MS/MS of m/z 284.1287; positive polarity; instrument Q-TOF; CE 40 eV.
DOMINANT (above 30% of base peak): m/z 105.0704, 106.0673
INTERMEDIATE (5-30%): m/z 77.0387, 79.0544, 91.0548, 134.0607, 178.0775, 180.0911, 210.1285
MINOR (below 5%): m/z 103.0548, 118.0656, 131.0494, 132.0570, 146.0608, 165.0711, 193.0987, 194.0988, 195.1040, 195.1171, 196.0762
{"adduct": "[M+H]+", "formula": "C17H17NO3", "name": "2-{3-[2-(4-methylphenyl)acetamido]phenyl}acetic acid", "smiles": "Cc1ccc(CC(=O)Nc2cccc(CC(=O)O)c2)cc1"}
